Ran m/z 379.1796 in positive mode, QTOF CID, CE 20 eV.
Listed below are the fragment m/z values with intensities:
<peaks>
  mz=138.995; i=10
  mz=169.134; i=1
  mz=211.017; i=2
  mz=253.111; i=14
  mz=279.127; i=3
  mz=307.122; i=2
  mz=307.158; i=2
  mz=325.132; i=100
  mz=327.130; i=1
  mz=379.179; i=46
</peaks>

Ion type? [M+H]+. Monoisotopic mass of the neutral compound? 378.1710. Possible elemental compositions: C10H28ClFN8O2S (-1.4 ppm), C18H24ClFN6 (-3.1 ppm), C20H27ClN2O3 (+3.4 ppm), C16H31ClF3O2P (+5.5 ppm), C17H29Cl2FN4 (-8.0 ppm); 81 CHNOPSFCl formulas within 10 ppm. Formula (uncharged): C20H27ClN2O3. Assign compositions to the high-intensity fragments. 325.132 C16H22ClN2O3+; 279.127 C15H20ClN2O+; 253.111 C13H18ClN2O+; 138.995 C7H4ClO+. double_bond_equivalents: 8. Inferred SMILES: C(=O)(C(C)OCC1CC1)N1CCC(N(CC)C(=O)c2ccc(Cl)cc2)C1.
